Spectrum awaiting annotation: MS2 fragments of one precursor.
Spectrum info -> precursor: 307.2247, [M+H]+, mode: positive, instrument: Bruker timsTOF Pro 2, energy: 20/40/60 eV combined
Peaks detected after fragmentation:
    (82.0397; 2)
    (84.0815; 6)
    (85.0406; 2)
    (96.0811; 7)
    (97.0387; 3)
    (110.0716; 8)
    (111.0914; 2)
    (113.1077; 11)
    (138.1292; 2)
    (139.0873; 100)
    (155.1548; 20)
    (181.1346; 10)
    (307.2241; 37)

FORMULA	C15H26N6O
SMILES	n1cc(CNC(=O)N2CC(N3CCCC3)CC2C)nn1CC
